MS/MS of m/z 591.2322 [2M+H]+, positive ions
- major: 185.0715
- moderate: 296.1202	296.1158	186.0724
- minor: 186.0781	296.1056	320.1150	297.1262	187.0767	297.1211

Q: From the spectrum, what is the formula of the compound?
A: C17H14FN3O
Q: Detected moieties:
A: amide, benzene ring, pyrazole, aryl fluoride
Q: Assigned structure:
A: Cc1ccc(-c2cc(C(=O)Nc3ccccc3F)[nH]n2)cc1
Q: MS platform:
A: Bruker timsTOF Pro 2
Q: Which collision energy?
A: 40 eV
Q: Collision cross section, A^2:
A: 257.3
